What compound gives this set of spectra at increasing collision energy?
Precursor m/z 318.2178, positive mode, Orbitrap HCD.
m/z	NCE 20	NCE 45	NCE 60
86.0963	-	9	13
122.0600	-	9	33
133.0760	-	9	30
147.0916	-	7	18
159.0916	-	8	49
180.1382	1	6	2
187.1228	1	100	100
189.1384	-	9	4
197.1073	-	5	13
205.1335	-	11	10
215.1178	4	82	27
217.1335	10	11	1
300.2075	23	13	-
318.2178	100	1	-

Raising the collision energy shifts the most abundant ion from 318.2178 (C18H28N3O2+) to 187.1228 (C12H15N2+).
adduct	[M+H]+
fragments	300.2075 C18H26N3O+; 217.1335 C13H17N2O+; 215.1178 C13H15N2O+; 205.1335 C12H17N2O+; 197.1073 C13H13N2+; 187.1228 C12H15N2+; 159.0916 C10H11N2+; 147.0916 C9H11N2+
formula	C18H27N3O2
smiles	CC(O)c1cccc(N2CCC(C(=O)N3CCCCC3)CC2)n1
